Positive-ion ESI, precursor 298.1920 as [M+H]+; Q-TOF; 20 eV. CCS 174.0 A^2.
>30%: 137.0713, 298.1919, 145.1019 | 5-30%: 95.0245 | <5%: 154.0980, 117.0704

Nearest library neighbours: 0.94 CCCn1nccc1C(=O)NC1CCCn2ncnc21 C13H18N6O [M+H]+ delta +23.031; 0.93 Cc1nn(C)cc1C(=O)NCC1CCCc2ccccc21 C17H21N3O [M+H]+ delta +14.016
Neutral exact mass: 297.1841
MolecularFormula: C18H23N3O
Resolved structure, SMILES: CC(C)n1cc(C(=O)NCC2CCCc3ccccc32)cn1
